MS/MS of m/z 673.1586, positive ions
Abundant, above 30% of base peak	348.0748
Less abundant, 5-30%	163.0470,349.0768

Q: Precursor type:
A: [2M+Na]+
Q: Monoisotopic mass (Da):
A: 325.0845
Q: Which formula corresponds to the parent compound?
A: C12H15N5O4S
Q: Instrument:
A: Bruker timsTOF Pro 2
Q: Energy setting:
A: 20/40/60 eV combined
Q: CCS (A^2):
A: 257.3
